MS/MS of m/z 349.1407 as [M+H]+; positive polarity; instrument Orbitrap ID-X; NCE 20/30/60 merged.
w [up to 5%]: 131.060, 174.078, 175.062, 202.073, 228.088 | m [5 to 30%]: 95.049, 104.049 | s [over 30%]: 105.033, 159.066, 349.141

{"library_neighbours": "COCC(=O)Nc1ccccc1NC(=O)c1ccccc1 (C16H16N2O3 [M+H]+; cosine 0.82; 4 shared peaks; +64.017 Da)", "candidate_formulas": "C18H16N6O2 (-0.1 ppm), C10H26ClFN6S2 (+0.4 ppm), C12H23F3N2O4S (+1.0 ppm), C9H22ClFN6O5 (+2.9 ppm), C15H22F6S (-3.5 ppm); 44 CHNOPSFCl formulas within 5 ppm", "formula": "C18H16N6O2", "fragments": "174.078 C8H8N5+, 105.033 C7H5O+, 104.049 C7H6N+", "smiles": "CC(NC(=O)c1ccccc1)c1nc(-c2ccc3c(c2)nnn3C)no1"}
